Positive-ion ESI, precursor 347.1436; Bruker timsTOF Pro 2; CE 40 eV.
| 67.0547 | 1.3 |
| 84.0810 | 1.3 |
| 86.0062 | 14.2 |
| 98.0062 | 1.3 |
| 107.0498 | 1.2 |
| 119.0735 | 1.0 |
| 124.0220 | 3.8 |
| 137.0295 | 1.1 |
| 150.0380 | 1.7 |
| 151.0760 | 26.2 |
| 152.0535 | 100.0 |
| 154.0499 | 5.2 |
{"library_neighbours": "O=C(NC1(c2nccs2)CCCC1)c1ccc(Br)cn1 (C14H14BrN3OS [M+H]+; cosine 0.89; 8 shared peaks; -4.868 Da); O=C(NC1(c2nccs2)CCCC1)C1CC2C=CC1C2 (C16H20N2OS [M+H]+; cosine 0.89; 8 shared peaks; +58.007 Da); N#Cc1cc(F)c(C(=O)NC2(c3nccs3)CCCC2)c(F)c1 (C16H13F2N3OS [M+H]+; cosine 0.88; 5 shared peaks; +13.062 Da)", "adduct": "[M+H]+", "formula": "C18H22N2O3S", "fragments": "152.0535 C8H10NS+; 151.0760 C9H11O2+; 86.0062 C3H4NS+", "rdbe": "9", "smiles": "COc1ccc(CC(=O)NC2(c3nccs3)CCCC2)cc1OC", "name": "2-(3,4-dimethoxyphenyl)-N-[1-(1,3-thiazol-2-yl)cyclopentyl]acetamide"}
